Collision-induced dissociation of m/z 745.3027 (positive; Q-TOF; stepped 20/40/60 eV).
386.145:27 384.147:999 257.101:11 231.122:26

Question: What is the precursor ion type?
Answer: [2M+Na]+
Question: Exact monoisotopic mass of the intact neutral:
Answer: 361.1572
Question: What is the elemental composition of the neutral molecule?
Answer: C17H23N5O2S
Question: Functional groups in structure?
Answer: urea; piperidine; thiophene
Question: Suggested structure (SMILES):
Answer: Cc1cscc1CNC(=O)NC1CCCN(c2nccn(C)c2=O)C1
